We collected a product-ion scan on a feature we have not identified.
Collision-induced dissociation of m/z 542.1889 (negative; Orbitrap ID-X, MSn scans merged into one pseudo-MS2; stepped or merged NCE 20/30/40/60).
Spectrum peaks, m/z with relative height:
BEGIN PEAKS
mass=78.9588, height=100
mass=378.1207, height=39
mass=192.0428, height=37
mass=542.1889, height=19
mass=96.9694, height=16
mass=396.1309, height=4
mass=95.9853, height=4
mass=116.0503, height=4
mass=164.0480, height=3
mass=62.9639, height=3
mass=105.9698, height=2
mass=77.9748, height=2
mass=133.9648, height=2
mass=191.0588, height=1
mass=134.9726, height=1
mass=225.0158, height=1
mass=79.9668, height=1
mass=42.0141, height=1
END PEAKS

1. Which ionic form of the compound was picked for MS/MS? [M-H]-
2. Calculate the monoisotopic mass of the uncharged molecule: 543.1982
3. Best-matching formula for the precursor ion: C23H33N3O10P-
4. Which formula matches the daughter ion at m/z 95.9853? H3NO3P-
5. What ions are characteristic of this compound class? 96.9694 = dihydrogen phosphate; 78.9588 = metaphosphate
6. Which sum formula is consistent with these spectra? C23H34N3O10P
7. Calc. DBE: 9
8. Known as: phosphoramidon
9. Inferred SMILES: CC(C)CC(NP(=O)(O)OC1OC(C)C(O)C(O)C1O)C(=O)NC(Cc1c[nH]c2ccccc12)C(=O)O
